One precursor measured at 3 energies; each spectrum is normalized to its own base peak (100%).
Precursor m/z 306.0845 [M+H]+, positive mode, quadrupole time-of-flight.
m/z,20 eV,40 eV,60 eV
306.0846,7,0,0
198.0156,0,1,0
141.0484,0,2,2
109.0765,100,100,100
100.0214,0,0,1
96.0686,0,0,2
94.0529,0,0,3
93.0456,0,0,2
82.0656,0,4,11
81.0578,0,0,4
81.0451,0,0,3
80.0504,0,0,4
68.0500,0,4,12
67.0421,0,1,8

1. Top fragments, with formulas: 109.0765 C6H9N2+
2. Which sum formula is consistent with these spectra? C13H15N5S2
3. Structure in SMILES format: Cn1cncc1CCSc1nnc(-c2cccs2)n1C
